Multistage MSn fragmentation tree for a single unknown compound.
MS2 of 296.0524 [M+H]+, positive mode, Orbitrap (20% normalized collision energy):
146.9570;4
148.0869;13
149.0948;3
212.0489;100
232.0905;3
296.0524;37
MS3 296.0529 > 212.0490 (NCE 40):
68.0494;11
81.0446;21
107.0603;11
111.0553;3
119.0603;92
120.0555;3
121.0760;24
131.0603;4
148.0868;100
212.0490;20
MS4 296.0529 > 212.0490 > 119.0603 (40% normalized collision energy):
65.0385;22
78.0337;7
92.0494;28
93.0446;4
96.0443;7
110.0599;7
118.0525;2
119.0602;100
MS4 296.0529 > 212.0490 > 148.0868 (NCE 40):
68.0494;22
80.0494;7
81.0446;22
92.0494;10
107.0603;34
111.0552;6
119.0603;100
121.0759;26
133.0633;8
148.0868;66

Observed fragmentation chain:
C12H14N3O2S2+ -(C4H4S)-> C8H10N3O2S+ -(CH3NO2S)-> C7H7N2+
C12H14N3O2S2+ -(C4H4S)-> C8H10N3O2S+ -(O2S)-> C8H10N3+
Question: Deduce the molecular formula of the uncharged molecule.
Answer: C12H13N3O2S2
Question: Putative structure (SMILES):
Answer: O=S(=O)(c1cccs1)N1CCC(c2cnccn2)C1
